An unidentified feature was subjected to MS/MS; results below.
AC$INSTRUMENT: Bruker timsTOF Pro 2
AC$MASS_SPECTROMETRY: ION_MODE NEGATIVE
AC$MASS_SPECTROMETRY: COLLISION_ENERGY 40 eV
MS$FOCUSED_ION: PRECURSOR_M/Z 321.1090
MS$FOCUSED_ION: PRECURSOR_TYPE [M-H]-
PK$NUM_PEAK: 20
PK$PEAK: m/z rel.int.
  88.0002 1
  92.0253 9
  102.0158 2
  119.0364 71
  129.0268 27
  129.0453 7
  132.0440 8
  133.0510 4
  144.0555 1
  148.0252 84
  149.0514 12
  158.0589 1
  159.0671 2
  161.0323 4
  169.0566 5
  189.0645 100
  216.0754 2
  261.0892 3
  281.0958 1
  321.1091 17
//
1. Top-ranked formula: C14H13F3N6
2. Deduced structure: N#Cc1cnc(NCC2CCc3nc(C(F)(F)F)cn3C2)cn1
